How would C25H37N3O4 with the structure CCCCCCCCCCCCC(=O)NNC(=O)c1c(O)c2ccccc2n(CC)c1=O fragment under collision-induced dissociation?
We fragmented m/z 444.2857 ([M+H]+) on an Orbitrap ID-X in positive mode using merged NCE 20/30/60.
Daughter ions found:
LARGE [over 30%]: 248.1035, 234.0765. MEDIUM [5 to 30%]: 229.2280, 216.0659, 57.0697. SMALL [up to 5%]: 148.0754, 206.0451, 120.0442, 71.0852, 55.0540, 444.2878, 95.0852.
